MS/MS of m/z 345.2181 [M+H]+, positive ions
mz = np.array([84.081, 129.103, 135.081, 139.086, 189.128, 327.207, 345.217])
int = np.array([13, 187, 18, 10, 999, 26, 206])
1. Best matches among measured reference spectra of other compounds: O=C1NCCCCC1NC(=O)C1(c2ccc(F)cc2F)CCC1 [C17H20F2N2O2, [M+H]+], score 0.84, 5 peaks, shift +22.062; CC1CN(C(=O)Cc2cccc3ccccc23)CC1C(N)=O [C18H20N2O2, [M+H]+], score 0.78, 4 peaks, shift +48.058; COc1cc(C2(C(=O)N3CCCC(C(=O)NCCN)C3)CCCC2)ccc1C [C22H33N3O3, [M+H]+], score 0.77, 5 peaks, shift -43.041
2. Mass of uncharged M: 344.2100
3. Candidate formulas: C11H30FN6O3P (+2.1 ppm), C20H28N2O3 (+2.4 ppm), C20H28F4 (-5.5 ppm); 26 CHNOPSFCl formulas within 10 ppm
4. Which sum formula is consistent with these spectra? C20H28N2O3
5. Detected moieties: amide; lactam; methoxy; benzene ring
6. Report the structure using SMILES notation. Cc1ccc(C2(C(=O)NC3CCCCNC3=O)CCCC2)cc1OC
7. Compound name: 1-(3-methoxy-4-methylphenyl)-N-(2-oxoazepan-3-yl)cyclopentane-1-carboxamide
8. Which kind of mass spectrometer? Bruker timsTOF Pro 2
9. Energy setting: 20 eV
10. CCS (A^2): 186.6
